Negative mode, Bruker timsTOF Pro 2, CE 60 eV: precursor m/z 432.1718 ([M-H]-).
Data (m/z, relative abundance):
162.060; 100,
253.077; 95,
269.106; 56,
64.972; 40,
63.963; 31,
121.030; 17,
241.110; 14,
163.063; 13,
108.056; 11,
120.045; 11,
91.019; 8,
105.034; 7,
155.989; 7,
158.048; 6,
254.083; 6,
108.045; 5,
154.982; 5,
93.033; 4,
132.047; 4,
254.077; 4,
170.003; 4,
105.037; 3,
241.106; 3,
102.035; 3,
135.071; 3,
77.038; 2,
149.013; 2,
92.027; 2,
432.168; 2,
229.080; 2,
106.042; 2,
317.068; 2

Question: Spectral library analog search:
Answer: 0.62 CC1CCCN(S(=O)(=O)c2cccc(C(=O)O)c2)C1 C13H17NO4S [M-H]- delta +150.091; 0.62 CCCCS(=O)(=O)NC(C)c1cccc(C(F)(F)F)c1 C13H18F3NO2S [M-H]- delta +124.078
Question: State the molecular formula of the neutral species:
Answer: C20H27N5O4S
Question: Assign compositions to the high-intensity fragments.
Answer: 269.106 C14H13N4O2-, 241.110 C13H13N4O-, 162.060 C6H12NO2S-, 120.045 C7H6NO-, 108.056 C5H6N3-, 105.034 C7H5O-, 64.972 HO2S-, 63.963 O2S-
Question: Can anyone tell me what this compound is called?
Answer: 4-methoxy-3-[(2-methylpiperidin-1-yl)sulfonyl]-N-({5H,6H,7H-pyrrolo[2,1-c][1,2,4]triazol-3-yl}methyl)benzamide
Question: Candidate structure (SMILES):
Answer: COc1ccc(C(=O)NCc2nnc3n2CCC3)cc1S(=O)(=O)N1CCCCC1C
